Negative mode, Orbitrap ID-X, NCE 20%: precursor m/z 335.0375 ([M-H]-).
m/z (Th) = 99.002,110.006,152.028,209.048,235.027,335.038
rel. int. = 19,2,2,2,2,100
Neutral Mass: 336.0448
Formula: C14H13ClN4O2S
Groups: amide, urea, benzene ring, thiazole, aryl chloride
Smiles: O=C(CN1CCN(c2cccc(Cl)c2)C1=O)Nc1nccs1
